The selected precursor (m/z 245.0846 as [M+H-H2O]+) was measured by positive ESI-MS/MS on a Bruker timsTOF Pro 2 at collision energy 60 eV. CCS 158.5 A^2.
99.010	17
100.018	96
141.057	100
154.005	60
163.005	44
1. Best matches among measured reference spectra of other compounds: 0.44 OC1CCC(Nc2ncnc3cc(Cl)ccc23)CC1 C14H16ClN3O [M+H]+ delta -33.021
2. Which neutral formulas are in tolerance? C14H15ClN2O (+2.3 ppm), C8H17ClF2N2O3 (-6.4 ppm), C9H15FN4O2S (-8.0 ppm), C15H10N4O (+9.3 ppm), C9H12F6N2 (-9.8 ppm); 25 CHNOPSFCl formulas within 10 ppm
3. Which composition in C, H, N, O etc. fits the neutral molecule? C14H15ClN2O
4. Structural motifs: alcohol; aniline nitrogen; nitrile; benzene ring; pyrrolidine; aryl chloride
5. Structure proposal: c1cc(N2CCC(O)(C3CC3)C2)cc(Cl)c1C#N
